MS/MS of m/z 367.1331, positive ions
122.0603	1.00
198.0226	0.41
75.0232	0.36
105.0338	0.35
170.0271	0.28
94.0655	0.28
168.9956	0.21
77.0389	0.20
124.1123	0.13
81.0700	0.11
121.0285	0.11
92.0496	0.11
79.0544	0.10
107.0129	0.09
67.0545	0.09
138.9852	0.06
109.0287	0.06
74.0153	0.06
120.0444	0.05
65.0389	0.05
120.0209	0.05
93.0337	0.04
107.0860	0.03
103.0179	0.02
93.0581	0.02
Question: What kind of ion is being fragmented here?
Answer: [M+H]+
Question: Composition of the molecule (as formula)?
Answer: C17H22N2O5S
Question: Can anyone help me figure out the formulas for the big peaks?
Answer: 198.0226 C8H8NO3S+; 122.0603 C7H8NO+; 75.0232 C6H3+
Question: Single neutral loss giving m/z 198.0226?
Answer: C9H15NO2
Question: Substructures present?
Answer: carboxylic acid; amide; sulfonamide; benzene ring; pyrrolidine
Question: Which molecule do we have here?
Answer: 1-[3-(methylsulfamoyl)benzoyl]-octahydro-1H-indole-2-carboxylic acid
Question: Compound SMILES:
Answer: CNS(=O)(=O)c1cccc(C(=O)N2C(C(=O)O)CC3CCCCC32)c1
Question: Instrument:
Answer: Bruker timsTOF Pro 2
Question: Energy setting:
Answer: 60 eV
Question: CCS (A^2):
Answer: 185.9
